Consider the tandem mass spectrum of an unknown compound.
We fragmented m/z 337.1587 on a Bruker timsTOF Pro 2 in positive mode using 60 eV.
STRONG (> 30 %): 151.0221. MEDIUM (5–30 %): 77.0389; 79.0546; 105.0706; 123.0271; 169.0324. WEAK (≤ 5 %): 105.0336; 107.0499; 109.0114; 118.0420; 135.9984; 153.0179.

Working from [M+H]+: M = 337.1587 - 1.0073 = 336.1514 Da.
Within 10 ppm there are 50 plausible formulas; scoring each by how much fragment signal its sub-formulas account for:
C17H24N2O3S +2.0 ppm, 98%
C12H19F3N6O2 -2.2 ppm, 74%
C12H25ClN6OS +4.5 ppm, 50%
C11H25N6O2PS +5.0 ppm, 98%
C10H21FN8O2S +6.6 ppm, 100%
Fragment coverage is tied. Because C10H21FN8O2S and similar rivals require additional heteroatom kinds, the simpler C17H24N2O3S is chosen (+2.0 ppm; RDBE 7).
Interpreting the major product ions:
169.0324 C8H9O2S+, loss of C9H16N2O
151.0221 C8H7OS+, loss of C9H18N2O2
123.0271 C7H7S+, loss of C10H18N2O3
79.0546 C6H7+, loss of C11H18N2O3S
77.0389 C6H5+, loss of C11H20N2O3S; phenyl
Substructures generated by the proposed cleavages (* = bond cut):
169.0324 *c1ccccc1S(=O)(=O)CC
79.0546 *C1CC(*)C2CC12
77.0389 *c1ccccc1*
It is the C17H24N2O3S compound drawn as C1(C(=O)NCCc2ccccc2S(=O)(=O)CC)CC(N)C2CC12.
